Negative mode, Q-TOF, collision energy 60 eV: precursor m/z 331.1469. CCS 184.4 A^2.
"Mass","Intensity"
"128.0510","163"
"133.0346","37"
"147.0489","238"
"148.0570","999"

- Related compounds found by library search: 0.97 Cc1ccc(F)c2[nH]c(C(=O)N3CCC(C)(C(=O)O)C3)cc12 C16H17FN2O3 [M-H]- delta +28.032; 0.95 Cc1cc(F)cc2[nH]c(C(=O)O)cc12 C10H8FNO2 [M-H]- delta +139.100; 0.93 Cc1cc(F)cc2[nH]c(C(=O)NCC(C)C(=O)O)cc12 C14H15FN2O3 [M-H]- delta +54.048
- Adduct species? [M-H]-
- Exact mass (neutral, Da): 332.1536
- Candidate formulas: C18H21FN2O3 (+1.7 ppm), C16H26FO4P (-3.3 ppm), C18H21F5 (-6.5 ppm), C13H19F3N6O (-9.2 ppm); 52 CHNOPSFCl formulas within 10 ppm
- Provide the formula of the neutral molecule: C18H21FN2O3
- Ion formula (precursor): C18H20FN2O3-
- SMILES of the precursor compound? Cc1ccc(F)c2[nH]c(C(=O)NC3CCOC34CCOCC4)cc12
